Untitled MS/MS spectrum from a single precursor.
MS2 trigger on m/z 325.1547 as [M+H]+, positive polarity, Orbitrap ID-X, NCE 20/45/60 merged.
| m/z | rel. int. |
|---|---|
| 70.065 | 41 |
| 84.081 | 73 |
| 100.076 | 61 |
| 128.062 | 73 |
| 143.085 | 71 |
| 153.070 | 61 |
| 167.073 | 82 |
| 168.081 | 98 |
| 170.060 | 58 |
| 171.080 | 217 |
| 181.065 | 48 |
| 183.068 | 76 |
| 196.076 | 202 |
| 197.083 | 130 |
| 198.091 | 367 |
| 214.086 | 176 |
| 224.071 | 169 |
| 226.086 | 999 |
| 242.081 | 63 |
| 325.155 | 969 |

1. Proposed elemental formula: C19H20N2O3
2. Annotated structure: O=C(c1cncc(-c2ccc3c(c2)CCO3)c1)N1CCCC1CO
3. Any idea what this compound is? [(2R)-1-[5-(2,3-dihydro-1-benzofuran-5-yl)pyridine-3-carbonyl]pyrrolidin-2-yl]methanol
